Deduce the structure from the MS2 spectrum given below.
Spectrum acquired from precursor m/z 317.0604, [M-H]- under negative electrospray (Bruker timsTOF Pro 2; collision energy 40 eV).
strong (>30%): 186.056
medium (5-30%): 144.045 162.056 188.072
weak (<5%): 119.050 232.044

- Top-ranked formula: C15H14N2O4S
- Structure, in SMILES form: O=C(NCCc1nc(C(=O)O)cs1)c1ccc2c(c1)CCO2
- Known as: 2-{2-[(2,3-dihydro-1-benzofuran-5-yl)formamido]ethyl}-1,3-thiazole-4-carboxylic acid
